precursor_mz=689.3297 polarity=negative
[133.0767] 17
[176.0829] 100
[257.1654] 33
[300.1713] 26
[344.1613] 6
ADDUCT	[2M-H]-
FORMULA	C18H23N3O4
FRAGMENTS	344.1613 C18H22N3O4-, 300.1713 C17H22N3O2-, 257.1654 C16H21N2O-, 176.0829 C9H10N3O-, 133.0767 C8H9N2-
SMILES	NC(=O)N1CCc2ccc(NC(=O)C3(C(=O)O)CCCCCC3)cc21
INSTRUMENT	Bruker timsTOF Pro 2
COLLISION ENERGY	40 eV
CCS	270.8
